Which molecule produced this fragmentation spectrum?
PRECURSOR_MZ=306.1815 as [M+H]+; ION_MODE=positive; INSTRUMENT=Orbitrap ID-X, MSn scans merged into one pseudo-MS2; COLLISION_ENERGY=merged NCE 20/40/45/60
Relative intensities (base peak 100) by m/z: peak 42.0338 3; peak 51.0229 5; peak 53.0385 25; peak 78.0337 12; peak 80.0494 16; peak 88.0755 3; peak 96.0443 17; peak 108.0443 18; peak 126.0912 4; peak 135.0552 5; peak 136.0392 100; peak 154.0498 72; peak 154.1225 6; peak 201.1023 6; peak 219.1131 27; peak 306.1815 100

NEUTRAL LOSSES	C4H9NO (morpholine) to 219.1131
FORMULA	C16H23N3O3
SMILES	Cn1cccc(C(=O)NCC2(N3CCOCC3)CCC2)c1=O
